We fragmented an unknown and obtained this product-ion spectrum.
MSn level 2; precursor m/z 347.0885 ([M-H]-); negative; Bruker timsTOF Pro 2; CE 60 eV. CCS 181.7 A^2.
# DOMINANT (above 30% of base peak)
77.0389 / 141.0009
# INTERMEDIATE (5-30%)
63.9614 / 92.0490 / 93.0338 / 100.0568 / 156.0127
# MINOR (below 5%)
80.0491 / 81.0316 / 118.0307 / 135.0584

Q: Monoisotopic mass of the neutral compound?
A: 348.0955
Q: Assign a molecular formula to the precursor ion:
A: C14H17F2N2O4S-
Q: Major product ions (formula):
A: 156.0127 C6H6NO2S-, 77.0389 C6H5-, 63.9614 O2S-
Q: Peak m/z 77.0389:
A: C6H5-
Q: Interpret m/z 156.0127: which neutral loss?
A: C8H11F2NO2
Q: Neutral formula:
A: C14H18F2N2O4S
Q: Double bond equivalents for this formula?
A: 6
Q: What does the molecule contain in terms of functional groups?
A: amide; alcohol; sulfonamide; benzene ring; piperidine
Q: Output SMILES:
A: O=C(CNS(=O)(=O)c1ccccc1)N1CCC(F)(F)C(CO)C1
